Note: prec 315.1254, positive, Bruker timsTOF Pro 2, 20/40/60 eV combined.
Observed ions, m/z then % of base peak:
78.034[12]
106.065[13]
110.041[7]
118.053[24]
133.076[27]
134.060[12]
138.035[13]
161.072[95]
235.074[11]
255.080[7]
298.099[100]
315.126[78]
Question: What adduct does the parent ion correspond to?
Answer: [M+H]+
Question: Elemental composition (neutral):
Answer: C16H15FN4O2
Question: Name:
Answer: N-(5-carbamoyl-2-fluorophenyl)-6-(cyclopropylamino)pyridine-3-carboxamide
Question: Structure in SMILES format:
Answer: NC(=O)c1ccc(F)c(NC(=O)c2ccc(NC3CC3)nc2)c1
